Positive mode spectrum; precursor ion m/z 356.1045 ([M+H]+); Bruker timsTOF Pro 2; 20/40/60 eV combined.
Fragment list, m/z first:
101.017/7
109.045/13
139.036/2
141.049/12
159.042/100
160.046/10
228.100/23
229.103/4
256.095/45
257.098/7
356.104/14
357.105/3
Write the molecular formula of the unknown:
C16H16F3N3OS
Assigned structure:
O=C(CN(Cc1ccc(C(F)(F)F)cc1)C1CC1)Nc1nccs1
Identify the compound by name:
2-[cyclopropyl({[4-(trifluoromethyl)phenyl]methyl})amino]-N-(1,3-thiazol-2-yl)acetamide
